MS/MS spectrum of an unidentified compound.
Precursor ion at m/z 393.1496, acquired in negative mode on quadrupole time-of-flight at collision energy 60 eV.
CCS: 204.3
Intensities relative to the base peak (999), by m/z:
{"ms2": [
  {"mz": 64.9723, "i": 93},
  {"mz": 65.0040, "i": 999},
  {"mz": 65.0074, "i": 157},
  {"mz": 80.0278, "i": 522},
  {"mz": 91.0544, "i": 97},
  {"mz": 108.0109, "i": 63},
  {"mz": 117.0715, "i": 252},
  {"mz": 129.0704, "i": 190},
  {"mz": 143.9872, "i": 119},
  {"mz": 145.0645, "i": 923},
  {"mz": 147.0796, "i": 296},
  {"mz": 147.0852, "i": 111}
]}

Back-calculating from [M-H]-, 393.1496 + 1.0073 yields a neutral mass of 394.1569 Da.
Entry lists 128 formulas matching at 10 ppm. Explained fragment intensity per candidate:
C12H26N8O3S2 -0.1 ppm, 100%
C16H27FN2O6S -1.3 ppm, 100%
C19H26N2O5S +1.6 ppm, 100%
Fragments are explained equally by C19H26N2O5S and C12H26N8O3S2; identified formula C19H26N2O5S (+1.6 ppm, RDBE 8).
What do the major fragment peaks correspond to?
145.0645 C10H9O-, loss of C9H16N2O4S
143.9872 C5H4O3S-, loss of C14H21N2O2
129.0704 C10H9-, loss of C9H16N2O5S
117.0715 C9H9-, loss of C10H16N2O5S
91.0544 C7H7-, loss of C12H18N2O5S
80.0278 C5H4O-, loss of C14H21N2O4S
64.9723 HO2S-, loss of C19H24N2O3
Which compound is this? 4-(dimethylsulfamoyl)-N-{3-hydroxy-2-[(4-methylphenyl)methyl]propyl}-5-methylfuran-2-carboxamide, C19H26N2O5S, SMILES Cc1ccc(CC(CO)CNC(=O)c2cc(S(=O)(=O)N(C)C)c(C)o2)cc1.
